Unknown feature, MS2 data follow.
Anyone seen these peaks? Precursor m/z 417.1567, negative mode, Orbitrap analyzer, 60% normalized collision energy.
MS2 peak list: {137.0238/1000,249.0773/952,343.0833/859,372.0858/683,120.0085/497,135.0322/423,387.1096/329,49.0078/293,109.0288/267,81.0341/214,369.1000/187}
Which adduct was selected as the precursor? [M-H]-. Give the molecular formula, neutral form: C23H22N4O4. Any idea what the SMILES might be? COc1cc(C(=O)Nc2ccc(-c3cn4ccc(C)nc4n3)cc2)cc(OC)c1OC.
